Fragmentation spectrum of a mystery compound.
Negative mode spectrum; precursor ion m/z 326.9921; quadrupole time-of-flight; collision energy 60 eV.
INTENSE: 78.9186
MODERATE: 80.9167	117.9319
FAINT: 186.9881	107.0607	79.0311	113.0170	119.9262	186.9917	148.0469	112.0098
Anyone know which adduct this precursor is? [M-H]-
What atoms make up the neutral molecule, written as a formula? C11H13BrN4OS
Give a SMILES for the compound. c1(C(=O)Nc2nc(C)cs2)[nH]nc(C(C)C)c1Br
